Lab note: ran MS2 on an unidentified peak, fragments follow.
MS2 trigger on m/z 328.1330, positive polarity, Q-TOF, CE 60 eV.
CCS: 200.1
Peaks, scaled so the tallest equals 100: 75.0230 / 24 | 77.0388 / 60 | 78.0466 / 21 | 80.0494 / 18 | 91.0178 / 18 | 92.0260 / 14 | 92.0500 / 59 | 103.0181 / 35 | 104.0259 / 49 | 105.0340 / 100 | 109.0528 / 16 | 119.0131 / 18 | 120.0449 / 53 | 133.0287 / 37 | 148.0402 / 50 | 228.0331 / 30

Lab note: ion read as [M+H]+, so M = 328.1330 - 1.0073 = 327.1257 Da.
formula_candidates=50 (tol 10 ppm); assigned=C14H21N3O4S; error=+1.4 ppm; rdbe=6
Diagnostic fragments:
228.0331 C9H10NO4S+, loss of C5H12N2
148.0402 C8H6NO2+, loss of C6H16N2O2S
133.0287 C8H5O2+, loss of C6H17N3O2S
120.0449 C7H6NO+, loss of C7H16N2O3S
105.0340 C7H5O+, loss of C7H17N3O3S; benzoyl
103.0181 C7H3O+, loss of C7H19N3O3S
92.0500 C6H6N+, loss of C8H16N2O4S
77.0388 C6H5+, loss of C8H17N3O4S; phenyl
75.0230 C6H3+, loss of C8H19N3O4S
Fragment-to-structure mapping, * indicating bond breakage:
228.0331 *C(=O)c1ccc(OC)c(S(=O)(=O)NC)c1
133.0287 *C(=O)c1ccc(OC)c(*)c1
105.0340 *c1ccc(OC)c(*)c1
103.0181 *c1ccc(OC)c(*)c1
With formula C14H21N3O4S, the structure that explains the spectrum is N1(C(=O)c2ccc(OC)c(S(=O)(=O)NC)c2)CCNC(C)C1.
Some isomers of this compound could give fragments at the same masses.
